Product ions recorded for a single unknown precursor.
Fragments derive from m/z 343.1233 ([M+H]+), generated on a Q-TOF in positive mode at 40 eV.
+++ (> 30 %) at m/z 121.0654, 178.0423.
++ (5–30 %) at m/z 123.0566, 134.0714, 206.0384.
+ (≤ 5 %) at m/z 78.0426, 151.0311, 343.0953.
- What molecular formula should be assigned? C17H18N4O2S
- Functional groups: amide; methoxy; nitrile; thioether; benzene ring
- Canonical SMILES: COc1ccc(CNC(=O)CSc2nnc(C)c(C)c2C#N)cc1
- Name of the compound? 2-[(4-cyano-5,6-dimethylpyridazin-3-yl)sulfanyl]-N-[(4-methoxyphenyl)methyl]acetamide
